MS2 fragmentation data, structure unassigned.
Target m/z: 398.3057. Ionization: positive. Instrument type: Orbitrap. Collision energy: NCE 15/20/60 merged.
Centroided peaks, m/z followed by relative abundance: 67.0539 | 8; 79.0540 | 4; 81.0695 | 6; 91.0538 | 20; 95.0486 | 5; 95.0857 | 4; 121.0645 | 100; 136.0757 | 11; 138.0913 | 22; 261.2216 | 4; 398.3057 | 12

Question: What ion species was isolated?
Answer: [M+H]+
Question: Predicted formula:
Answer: C26H39NO2
Question: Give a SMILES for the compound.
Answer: CCC=CCC=CCC=CCCCCCCCC(=O)NCc1cccc(OC)c1
Question: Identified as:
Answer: FZ9FWW7N2Q
